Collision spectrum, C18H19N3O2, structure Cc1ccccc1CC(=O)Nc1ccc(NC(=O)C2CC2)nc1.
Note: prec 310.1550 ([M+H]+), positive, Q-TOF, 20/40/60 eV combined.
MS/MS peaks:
30-100%	242.1294 [C14H16N3O+] 310.1561 [C18H20N3O2+]
5-30%	79.0298 93.0454 [C5H5N2+] 105.0454 [C6H5N2+] 105.0704 [C8H9+] 110.0718 [C5H8N3+] 133.0401 [C7H5N2O+] 136.0510 [C6H6N3O+] 225.1028 [C14H13N2O+] 292.1450 [C18H18N3O+]
0-5%	83.0611
